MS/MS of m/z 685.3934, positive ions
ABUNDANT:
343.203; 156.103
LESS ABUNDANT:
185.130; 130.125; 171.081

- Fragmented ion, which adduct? [2M+H]+
- Molecular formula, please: C20H26N2O3
- Which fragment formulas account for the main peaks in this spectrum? 343.203 C20H27N2O3+; 185.130 C9H17N2O2+; 156.103 C8H14NO2+
- Structure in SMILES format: COc1ccc2ccccc2c1CNC(=O)NCC1CCCC(C)O1
- MS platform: Bruker timsTOF Pro 2
- Energy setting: 40 eV
- CCS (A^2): 249.4
